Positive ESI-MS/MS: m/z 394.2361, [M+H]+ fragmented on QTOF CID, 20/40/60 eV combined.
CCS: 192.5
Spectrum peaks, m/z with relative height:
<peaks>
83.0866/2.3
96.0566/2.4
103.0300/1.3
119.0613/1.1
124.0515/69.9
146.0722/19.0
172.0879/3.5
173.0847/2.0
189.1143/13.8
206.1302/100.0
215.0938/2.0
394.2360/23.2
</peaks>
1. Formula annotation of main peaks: 206.1302 C11H16N3O+; 189.1143 C10H13N4+; 172.0879 C10H10N3+; 146.0722 C8H8N3+; 124.0515 C5H6N3O+
2. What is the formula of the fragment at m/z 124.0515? C5H6N3O+
3. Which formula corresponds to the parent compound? C21H27N7O
4. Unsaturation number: 12
5. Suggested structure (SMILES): Cc1cc(NC(=O)N2CCN(c3ccc(C#N)cn3)CC2)nn1C1CCCCC1
